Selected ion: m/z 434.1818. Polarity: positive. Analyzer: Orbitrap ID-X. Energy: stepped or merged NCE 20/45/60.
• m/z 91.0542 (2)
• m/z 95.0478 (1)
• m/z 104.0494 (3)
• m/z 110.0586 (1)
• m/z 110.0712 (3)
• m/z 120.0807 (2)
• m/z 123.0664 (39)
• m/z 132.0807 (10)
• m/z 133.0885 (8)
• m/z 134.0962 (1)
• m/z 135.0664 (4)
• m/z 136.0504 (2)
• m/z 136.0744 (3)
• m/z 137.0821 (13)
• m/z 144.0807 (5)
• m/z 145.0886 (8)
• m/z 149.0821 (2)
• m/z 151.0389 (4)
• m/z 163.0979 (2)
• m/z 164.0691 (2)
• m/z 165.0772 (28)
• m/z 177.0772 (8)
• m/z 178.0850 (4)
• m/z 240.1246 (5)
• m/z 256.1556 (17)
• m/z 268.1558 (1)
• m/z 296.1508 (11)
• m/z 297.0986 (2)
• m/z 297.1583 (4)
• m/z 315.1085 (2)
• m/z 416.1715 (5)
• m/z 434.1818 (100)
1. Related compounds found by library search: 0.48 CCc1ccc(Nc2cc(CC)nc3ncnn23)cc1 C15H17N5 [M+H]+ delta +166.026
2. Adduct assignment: [M+H]+
3. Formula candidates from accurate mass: C16H33Cl2N3O6 (-0.3 ppm), C23H23N5O4 (-1.1 ppm), C10H25ClF5N9O2 (+1.2 ppm), C16H28F4N3O4P (-1.9 ppm), C17H28ClN5O6 (+4.0 ppm); 75 CHNOPSFCl formulas within 5 ppm
4. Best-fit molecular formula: C23H23N5O4
5. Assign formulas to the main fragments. 296.1508 C16H18N5O+, 256.1556 C14H18N5+, 177.0772 C8H9N4O+, 165.0772 C7H9N4O+, 145.0886 C10H11N+, 137.0821 C6H9N4+, 132.0807 C9H10N+, 123.0664 C5H7N4+
6. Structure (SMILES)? C1Oc2ccc(OCC(=O)Nc3cc(N4CCN(c5ccccc5)CC4)ncn3)cc2O1
